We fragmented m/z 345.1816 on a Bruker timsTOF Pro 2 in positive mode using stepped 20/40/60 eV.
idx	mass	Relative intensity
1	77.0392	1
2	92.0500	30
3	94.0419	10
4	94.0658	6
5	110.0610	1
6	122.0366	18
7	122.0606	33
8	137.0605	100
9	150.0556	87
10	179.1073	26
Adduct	[M+H]+
Formula	C19H24N2O4
Smiles	CCCOc1ccc(CNC(=O)Cn2cccc(C)c2=O)cc1OC
